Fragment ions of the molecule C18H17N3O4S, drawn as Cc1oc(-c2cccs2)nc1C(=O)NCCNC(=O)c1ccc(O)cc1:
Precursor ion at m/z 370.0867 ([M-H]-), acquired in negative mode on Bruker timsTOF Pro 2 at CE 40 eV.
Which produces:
250.0658 = 19 C11H12N3O2S-, 206.0168 = 48 C9H6N2O2S-, 166.0624 = 16 C7H8N3O2-, 164.0182 = 63 C8H6NOS-, 162.0565 = 54 C9H8NO2-, 132.0455 = 33 C8H6NO-, 93.0352 = 100 C6H5O-, 82.9964 = 29 C4H3S-
